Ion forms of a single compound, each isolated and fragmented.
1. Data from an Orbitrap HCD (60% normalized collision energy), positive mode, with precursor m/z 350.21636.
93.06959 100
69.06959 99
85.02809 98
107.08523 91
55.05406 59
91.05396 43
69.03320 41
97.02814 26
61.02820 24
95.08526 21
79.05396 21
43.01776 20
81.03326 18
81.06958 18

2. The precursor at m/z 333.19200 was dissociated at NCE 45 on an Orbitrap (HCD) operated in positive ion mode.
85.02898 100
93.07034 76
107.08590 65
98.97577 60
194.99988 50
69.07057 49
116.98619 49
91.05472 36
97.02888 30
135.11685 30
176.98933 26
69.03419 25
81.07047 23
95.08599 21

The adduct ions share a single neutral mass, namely 332.1825 from 350.21636 as [M+NH4]+; 332.1847 from 333.19200 as [M+H]+.
Formula: C16H28O7
Fragments: from the [M+NH4]+ precursor, 107.08523 C8H11+; 93.06959 C7H9+; 85.02809 C4H5O2+; 69.06959 C5H9+; 55.05406 C4H7+
Class: Lipids and lipid-like molecules > Prenol lipids > Terpene glycosides
Smiles: CC(C)=CCC(O)C(C)=CCOC1OC(CO)C(O)C(O)C1O
Name: Rosiridin
